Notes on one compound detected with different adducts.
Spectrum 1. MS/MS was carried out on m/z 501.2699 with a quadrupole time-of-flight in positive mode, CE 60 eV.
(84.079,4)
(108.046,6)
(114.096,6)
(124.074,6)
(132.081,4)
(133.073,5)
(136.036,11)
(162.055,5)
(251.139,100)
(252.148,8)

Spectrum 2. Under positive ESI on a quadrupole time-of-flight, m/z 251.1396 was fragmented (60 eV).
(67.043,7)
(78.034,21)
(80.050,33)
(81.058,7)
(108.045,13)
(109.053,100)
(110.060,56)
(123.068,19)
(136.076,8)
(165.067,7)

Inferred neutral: 250.1313 from 501.2699 as [2M+H]+, 250.1323 from 251.1396 as [M+H]+
{"formula": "C13H18N2O3", "fragments": "from the [M+H]+ precursor, 123.068 C7H9NO+; 110.060 C6H8NO+; 109.053 C6H7NO+; 80.050 C5H6N+; 78.034 C5H4N+", "smiles": "Cn1ccc(C(=O)N2CCOC(C)(C)C2)cc1=O"}
